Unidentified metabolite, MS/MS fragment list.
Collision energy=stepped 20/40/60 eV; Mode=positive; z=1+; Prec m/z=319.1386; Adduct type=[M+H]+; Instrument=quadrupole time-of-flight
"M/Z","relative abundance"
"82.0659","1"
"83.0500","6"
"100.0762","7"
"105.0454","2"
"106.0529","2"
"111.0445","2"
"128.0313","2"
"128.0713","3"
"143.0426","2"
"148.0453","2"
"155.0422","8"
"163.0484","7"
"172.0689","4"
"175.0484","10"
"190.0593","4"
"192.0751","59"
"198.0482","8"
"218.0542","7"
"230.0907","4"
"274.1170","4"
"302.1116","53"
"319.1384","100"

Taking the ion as [M+H]+, the neutral mass is 319.1386 - 1.0073 = 318.1313 Da.
Entry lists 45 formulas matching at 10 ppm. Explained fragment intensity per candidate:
C14H21F2N2O2P +1.4 ppm, 100%
C13H17F3N4O2 +3.0 ppm, 100%
C11H14N10O2 +3.8 ppm, 100%
C11H22N6OS2 +5.3 ppm, 99%
C10H18N6O6 +8.0 ppm, 100%
C11H14N10O2 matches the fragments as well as C13H17F3N4O2; still, the formula is C13H17F3N4O2 (+3.0 ppm, RDBE 6).
How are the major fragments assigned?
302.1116 C13H15F3N3O2+, loss of ammonia (H3N)
218.0542 C8H7F3N3O+, loss of C5H11NO
192.0751 C7H9F3N3+, loss of C6H9NO2
175.0484 C7H6F3N2+, loss of C6H12N2O2
163.0484 C6H6F3N2+, loss of C7H12N2O2
100.0762 C5H10NO+, loss of C8H8F3N3O
83.0500 C5H7O+, loss of C8H11F3N4O
Fragment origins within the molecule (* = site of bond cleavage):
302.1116 *CC1CCC(C(=O)N2CCc3[nH]nc(C(F)(F)F)c3C2)O1
218.0542 *C(=O)N1CCc2[nH]nc(C(F)(F)F)c2C1
192.0751 *N1CCc2[nH]nc(C(F)(F)F)c2C1
175.0484 *CCc1[nH]nc(C(F)(F)F)c1C*
Note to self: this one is O=C(C1CCC(CN)O1)N1CCc2[nH]nc(C(F)(F)F)c2C1, C13H17F3N4O2.
